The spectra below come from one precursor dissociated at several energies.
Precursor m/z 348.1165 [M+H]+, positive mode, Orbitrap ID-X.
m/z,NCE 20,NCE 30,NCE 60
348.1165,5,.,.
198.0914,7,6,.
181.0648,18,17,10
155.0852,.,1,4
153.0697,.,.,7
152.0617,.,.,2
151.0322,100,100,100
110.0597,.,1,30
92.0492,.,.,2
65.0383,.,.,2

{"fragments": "181.0648 C13H9O+, 151.0322 C7H7N2S+", "formula": "C20H17N3OS", "smiles": "Cc1ccnc(NC(=S)NC(=O)c2ccc(-c3ccccc3)cc2)c1", "name": "N-[(4-methylpyridin-2-yl)carbamothioyl]biphenyl-4-carboxamide"}
